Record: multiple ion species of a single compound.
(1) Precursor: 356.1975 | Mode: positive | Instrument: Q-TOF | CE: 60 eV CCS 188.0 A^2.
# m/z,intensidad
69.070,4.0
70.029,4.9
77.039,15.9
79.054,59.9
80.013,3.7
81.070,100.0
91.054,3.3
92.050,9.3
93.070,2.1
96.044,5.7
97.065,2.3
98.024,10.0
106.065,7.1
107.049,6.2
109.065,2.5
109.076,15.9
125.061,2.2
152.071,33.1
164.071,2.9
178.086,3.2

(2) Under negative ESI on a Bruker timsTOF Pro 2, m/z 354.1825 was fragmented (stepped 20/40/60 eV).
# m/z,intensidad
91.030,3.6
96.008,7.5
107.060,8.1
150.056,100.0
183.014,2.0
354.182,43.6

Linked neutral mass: 355.1902 from 356.1975 as [M+H]+; 355.1898 from 354.1825 as [M-H]-
- Which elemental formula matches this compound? C20H25N3O3
- Which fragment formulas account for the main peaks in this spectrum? from the [M-H]- precursor, 150.056 C8H8NO2-; 107.060 C6H7N2-; 96.008 C4H2NO2-; 91.030 C5H3N2-
- Structure, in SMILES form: Cc1cccc(NC(=O)C(CC(C)C)N2C(=O)C3CC=CCC3C2=O)n1
- Exam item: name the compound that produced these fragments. 2-(1,3-dioxo-2,3,3a,4,7,7a-hexahydro-1H-isoindol-2-yl)-4-methyl-N-(6-methylpyridin-2-yl)pentanamide
